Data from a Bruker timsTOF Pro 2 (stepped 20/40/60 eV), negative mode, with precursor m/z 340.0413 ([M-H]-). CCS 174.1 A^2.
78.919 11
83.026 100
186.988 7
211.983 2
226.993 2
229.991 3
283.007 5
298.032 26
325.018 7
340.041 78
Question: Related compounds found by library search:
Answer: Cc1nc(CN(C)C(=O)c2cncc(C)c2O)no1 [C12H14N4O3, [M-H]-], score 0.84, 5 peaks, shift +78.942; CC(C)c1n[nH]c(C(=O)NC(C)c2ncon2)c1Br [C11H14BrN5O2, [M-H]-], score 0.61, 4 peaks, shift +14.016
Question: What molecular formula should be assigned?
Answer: C12H16BrN5O2
Question: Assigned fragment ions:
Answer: 325.018 C11H12BrN5O2-, 298.032 C10H13BrN5O-, 186.988 C6H8BrN2-, 83.026 C3H3N2O-, 78.919 Br-
Question: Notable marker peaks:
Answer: 78.919 = bromide
Question: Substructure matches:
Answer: amide; pyrazole; aryl bromide
Question: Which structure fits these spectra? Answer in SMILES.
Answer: n1[nH]c(C(=O)N(C)Cc2noc(C)n2)c(Br)c1C(C)C
